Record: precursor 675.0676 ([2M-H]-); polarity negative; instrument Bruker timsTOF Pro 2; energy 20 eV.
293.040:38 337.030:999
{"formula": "C14H11FN2O5S"}
